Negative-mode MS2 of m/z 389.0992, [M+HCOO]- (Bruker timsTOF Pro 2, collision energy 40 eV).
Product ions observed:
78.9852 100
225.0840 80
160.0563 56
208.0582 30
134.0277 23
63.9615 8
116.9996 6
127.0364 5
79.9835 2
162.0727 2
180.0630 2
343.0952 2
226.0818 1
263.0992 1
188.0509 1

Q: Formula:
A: C15H18F2N2O3S
Q: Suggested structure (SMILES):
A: O=C(NC1CCS(=O)(=O)C1)NC1CCCc2c(F)cc(F)cc21
Q: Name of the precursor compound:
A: 1-[(1R)-5,7-difluoro-1,2,3,4-tetrahydronaphthalen-1-yl]-3-(1,1-dioxo-1lambda6-thiolan-3-yl)urea
